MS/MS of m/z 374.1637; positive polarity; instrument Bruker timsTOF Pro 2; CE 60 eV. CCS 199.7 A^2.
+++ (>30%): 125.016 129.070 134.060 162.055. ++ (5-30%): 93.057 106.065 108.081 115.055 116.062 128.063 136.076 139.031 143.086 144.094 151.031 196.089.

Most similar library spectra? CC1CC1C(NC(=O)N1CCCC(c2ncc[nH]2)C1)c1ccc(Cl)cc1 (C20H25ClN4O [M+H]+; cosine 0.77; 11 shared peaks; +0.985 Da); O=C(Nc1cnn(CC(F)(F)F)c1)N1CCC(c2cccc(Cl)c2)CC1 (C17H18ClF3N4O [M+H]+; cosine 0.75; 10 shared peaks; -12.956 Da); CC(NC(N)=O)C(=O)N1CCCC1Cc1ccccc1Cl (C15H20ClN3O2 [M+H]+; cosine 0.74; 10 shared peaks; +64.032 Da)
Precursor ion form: [M+H]+
Formula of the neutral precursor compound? C20H24ClN3O2
Which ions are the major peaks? 162.055 C9H8NO2+; 129.070 C10H9+; 125.016 C7H6Cl+
Top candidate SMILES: CCc1c(C(=O)N2CCC(c3ccc(Cl)cc3)CC2)[nH]c(C)c1C(N)=O
Proposed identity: 5-[4-(4-chlorophenyl)piperidine-1-carbonyl]-4-ethyl-2-methyl-1H-pyrrole-3-carboxamide
